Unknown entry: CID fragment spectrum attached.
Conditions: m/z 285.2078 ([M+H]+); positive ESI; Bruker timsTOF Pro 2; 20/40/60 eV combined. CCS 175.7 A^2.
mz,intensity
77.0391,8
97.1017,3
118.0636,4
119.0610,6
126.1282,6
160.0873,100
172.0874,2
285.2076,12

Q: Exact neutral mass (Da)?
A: 284.2001
Q: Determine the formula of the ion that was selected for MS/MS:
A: C17H25N4+
Q: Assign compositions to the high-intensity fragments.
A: 160.0873 C9H10N3+; 126.1282 C8H16N+; 97.1017 C7H13+; 77.0391 C6H5+
Q: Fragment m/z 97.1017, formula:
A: C7H13+
Q: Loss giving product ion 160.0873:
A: C8H15N
Q: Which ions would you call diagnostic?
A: 77.0391 = phenyl
Q: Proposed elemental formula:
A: C17H24N4
Q: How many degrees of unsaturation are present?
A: 8
Q: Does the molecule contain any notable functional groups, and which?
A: secondary amine, benzene ring
Q: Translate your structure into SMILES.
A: Cn1c(CNC2CCCC2(C)C)nnc1-c1ccccc1
